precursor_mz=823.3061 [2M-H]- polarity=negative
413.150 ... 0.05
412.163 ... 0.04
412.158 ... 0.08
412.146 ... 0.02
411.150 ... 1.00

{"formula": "C21H24N4O3S", "fragments": "411.150 C21H23N4O3S-", "instrument": "Bruker timsTOF Pro 2", "collision_energy": "20 eV", "ccs": "280.4"}
